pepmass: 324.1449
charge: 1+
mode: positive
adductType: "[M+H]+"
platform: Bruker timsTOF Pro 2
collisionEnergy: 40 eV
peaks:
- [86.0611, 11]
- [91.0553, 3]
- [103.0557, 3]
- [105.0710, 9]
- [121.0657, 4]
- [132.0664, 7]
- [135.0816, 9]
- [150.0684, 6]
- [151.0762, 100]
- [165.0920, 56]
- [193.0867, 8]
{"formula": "C16H21NO6", "smiles": "COc1cc(CCC(=O)N2CCOC(C(=O)O)C2)cc(OC)c1", "name": "4-[3-(3,5-dimethoxyphenyl)propanoyl]morpholine-2-carboxylic acid"}
